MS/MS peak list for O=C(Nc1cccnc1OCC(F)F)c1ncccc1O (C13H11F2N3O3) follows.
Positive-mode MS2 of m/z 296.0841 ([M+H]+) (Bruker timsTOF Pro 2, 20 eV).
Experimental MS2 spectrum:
  mz: 94.029 | h: 11
  mz: 110.048 | h: 4
  mz: 122.024 | h: 34
  mz: 175.069 | h: 100
  mz: 231.065 | h: 2
  mz: 278.074 | h: 15
  mz: 296.085 | h: 34
